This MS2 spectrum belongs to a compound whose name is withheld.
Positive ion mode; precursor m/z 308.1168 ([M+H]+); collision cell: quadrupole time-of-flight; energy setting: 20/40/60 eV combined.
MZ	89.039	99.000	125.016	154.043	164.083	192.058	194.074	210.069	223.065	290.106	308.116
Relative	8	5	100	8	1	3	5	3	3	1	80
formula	C15H18ClN3O2
smiles	Cn1cc(OC2CN(Cc3cccc(Cl)c3)CC2O)cn1
